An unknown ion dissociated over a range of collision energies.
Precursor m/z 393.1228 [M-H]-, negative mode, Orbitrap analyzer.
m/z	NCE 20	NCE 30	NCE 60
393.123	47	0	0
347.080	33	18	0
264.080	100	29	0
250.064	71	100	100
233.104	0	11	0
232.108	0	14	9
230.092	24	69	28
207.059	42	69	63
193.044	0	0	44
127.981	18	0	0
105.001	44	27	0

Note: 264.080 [C12H14N3O2S-] is the top peak at low CE, replaced by 250.064 [C11H12N3O2S-] once the energy is high.
Fragments	347.080 C15H15N4O4S-; 264.080 C12H14N3O2S-; 250.064 C11H12N3O2S-; 127.981 C4H2NO2S-
Formula	C17H22N4O5S
Smiles	CCOC(=O)CNC(=O)CSc1c(CC)cnc2c1c(=O)n(C)c(=O)n2C
